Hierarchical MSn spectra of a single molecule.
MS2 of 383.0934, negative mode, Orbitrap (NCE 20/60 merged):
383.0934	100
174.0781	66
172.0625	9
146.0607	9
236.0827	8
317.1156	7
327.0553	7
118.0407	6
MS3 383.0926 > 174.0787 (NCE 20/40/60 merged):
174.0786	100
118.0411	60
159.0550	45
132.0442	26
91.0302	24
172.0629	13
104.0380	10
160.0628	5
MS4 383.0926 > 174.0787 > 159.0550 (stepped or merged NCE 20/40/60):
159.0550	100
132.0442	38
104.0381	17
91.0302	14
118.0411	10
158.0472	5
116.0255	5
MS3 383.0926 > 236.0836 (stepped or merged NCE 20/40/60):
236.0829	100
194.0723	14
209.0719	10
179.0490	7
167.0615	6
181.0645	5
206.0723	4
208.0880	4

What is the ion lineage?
C17H15N6O3S- -(C9H7NO3S)-> C8H8N5- -(CH3)-> C7H5N5-
State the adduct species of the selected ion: [M-H]-. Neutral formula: C17H16N6O3S. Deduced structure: Cn1cnnc1-c1cncc(NS(=O)(=O)c2ccc3c(c2)CCC(=O)N3)c1.
